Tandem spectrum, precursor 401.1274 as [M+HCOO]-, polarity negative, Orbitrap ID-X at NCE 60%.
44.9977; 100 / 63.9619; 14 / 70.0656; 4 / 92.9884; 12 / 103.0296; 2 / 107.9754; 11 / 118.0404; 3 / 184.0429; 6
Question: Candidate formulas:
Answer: C13H21ClN8S (-1.8 ppm), C18H17FN4O3 (+2.0 ppm), C15H22Cl2N6 (+2.5 ppm), C18H20N4O2S (-4.2 ppm); 40 CHNOPSFCl formulas within 5 ppm
Question: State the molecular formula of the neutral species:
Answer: C18H20N4O2S
Question: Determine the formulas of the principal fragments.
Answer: 184.0429 C8H10NO2S-, 92.9884 CH3NO2S-, 70.0656 C4H8N-, 63.9619 O2S-
Question: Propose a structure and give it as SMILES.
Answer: CN(C1CCN(c2ccc(C#N)nc2)C1)S(=O)(=O)Cc1ccccc1
